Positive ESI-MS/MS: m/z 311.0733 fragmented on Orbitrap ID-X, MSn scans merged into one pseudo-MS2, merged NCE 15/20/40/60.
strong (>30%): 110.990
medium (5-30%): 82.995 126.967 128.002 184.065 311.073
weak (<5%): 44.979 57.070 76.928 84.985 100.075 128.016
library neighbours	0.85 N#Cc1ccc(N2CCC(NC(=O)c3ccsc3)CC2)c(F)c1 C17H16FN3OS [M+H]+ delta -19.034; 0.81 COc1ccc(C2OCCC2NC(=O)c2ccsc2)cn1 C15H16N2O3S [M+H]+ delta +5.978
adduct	[M+H]+
formula	C11H14N6OS2
precursor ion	C11H15N6OS2+
fragments	184.065 C6H10N5S+; 128.002 C2H2N5S+; 110.990 C5H3OS+; 84.985 C2HN2S+; 82.995 C4H3S+
rdbe	8
groups	amide; thiophene
smiles	c1(C(=O)NC(=S)Nc2nnn(CCCC)n2)cccs1
